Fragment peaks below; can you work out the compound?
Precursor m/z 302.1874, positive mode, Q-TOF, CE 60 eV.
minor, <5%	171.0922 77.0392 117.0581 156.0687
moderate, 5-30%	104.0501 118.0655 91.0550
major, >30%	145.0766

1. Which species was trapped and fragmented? [M+H]+
2. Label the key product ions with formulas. 171.0922 C11H11N2+, 145.0766 C9H9N2+, 104.0501 C7H6N+
3. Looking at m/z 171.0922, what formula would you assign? C11H11N2+
4. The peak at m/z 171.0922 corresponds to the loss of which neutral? C6H13NO2
5. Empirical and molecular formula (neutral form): C17H23N3O2
6. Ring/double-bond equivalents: 8
7. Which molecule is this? N-(2-hydroxy-3-methylbutyl)-2-(2-phenyl-1H-imidazol-1-yl)propanamide
8. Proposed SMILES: CC(C)C(O)CNC(=O)C(C)n1ccnc1-c1ccccc1
